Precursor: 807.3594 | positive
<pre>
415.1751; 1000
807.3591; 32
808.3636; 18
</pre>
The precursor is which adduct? [2M+Na]+. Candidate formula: C22H24N4O3. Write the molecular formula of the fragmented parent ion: C44H48N8NaO6+. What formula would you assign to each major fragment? 415.1751 C22H24N4NaO3+. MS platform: Bruker timsTOF Pro 2. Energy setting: 20/40/60 eV combined. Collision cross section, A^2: 284.8.
